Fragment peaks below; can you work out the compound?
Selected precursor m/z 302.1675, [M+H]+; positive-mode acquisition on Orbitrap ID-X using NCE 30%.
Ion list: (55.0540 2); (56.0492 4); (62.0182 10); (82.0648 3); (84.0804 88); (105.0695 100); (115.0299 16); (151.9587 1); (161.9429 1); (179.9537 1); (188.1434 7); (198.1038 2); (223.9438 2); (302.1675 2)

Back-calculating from [M+H]+, 302.1675 - 1.0073 yields a neutral mass of 301.1602 Da.
10 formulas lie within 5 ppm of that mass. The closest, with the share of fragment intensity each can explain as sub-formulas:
C14H21F2N3O2 +0.1 ppm, 93%
C19H24ClN +1.6 ppm, 86%
C7H21F2N9S -2.1 ppm, 87%
C17H23N3S -3.5 ppm, 90%
C17H20FN3O +3.9 ppm, 93%
Same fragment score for C17H20FN3O and C14H21F2N3O2; reported formula C17H20FN3O (error +3.9 ppm, RDBE 9).
Breaking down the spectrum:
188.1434 C13H18N+, loss of C4H3FN2O
115.0299 C4H4FN2O+, loss of C13H17N
105.0695 C8H9+, loss of C9H12FN3O
84.0804 C5H10N+, loss of C12H11FN2O; tetrahydropyridinium (piperidine type)
82.0648 C5H8N+, loss of C12H13FN2O
56.0492 C3H6N+, loss of C14H15FN2O
Give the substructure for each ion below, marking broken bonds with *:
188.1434 *C1CCN(C(C)c2ccccc2)CC1
115.0299 *Oc1ncc(F)cn1
105.0695 *C(C)c1ccccc1
84.0804 *C1CCN(*)CC1
Spectrum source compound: CC(c1ccccc1)N1CCC(Oc2ncc(F)cn2)CC1, C17H20FN3O.
